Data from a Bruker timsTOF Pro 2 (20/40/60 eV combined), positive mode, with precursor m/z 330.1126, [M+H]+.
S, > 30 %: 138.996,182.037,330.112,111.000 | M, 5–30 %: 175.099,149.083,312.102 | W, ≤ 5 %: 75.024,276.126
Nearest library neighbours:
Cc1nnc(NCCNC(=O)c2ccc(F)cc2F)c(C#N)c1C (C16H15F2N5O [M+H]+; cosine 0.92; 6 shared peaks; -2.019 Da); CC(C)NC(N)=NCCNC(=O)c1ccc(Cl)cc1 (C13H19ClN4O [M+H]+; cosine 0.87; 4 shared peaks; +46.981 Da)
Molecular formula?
C16H16ClN5O
Can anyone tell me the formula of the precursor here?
C16H17ClN5O+
Detected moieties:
amide; nitrile; benzene ring; aryl chloride
SMILES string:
Cc1nnc(NCCNC(=O)c2ccccc2Cl)c(C#N)c1C
